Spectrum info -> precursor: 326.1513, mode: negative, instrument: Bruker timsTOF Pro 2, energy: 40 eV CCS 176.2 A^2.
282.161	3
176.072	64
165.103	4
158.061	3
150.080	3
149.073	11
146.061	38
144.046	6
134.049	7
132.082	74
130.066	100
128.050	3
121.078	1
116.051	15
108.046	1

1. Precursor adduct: [M-H]-
2. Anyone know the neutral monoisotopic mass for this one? 327.1583
3. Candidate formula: C18H21N3O3
4. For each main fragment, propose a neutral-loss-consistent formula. 176.072 C10H10NO2-, 132.082 C9H10N-, 130.066 C9H8N-
5. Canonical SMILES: Cc1nn(C)c(C)c1CC(=O)N1CC(CC(=O)O)c2ccccc21
